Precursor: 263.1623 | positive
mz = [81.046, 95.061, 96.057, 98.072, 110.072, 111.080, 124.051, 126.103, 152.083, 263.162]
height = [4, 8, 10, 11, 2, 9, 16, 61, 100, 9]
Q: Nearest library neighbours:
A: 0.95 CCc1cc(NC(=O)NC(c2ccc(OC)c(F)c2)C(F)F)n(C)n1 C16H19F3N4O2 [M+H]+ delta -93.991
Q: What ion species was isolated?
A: [M+H]+
Q: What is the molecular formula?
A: C12H18N6O
Q: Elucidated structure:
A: n1c(CC)cc(NC(=O)NCc2c[nH]nc2C)n1C
Q: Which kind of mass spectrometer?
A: Bruker timsTOF Pro 2
Q: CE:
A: 20/40/60 eV combined
Q: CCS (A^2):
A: 166.0
